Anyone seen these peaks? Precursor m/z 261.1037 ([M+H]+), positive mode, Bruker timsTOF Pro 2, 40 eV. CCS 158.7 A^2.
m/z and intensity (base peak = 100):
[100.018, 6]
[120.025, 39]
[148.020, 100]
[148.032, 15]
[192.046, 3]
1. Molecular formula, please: C14H13FN2O2
2. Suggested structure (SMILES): N#Cc1cc(C(=O)N2CCOCC23CC3)ccc1F
